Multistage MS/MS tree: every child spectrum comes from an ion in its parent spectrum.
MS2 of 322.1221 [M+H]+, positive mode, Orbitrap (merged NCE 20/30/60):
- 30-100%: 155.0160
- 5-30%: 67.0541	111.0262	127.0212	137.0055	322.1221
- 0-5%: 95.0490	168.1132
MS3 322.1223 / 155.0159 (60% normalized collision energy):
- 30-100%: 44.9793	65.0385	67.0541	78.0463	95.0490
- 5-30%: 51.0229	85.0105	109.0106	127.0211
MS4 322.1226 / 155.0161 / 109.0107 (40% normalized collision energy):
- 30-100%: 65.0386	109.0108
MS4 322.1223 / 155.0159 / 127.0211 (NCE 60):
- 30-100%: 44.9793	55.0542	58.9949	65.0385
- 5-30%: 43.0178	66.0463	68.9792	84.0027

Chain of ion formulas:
C15H20N3O3S+, minus C8H13N3O gives C7H7O2S+, minus CH2O2 gives C6H5S+
C15H20N3O3S+, minus C8H13N3O gives C7H7O2S+, minus CO gives C6H7OS+
1. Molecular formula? C15H19N3O3S
2. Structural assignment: Cc1noc(C2CCCN(Cc3cc(C(=O)O)sc3C)C2)n1
3. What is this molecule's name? 5-methyl-4-{[3-(3-methyl-1,2,4-oxadiazol-5-yl)piperidin-1-yl]methyl}thiophene-2-carboxylic acid
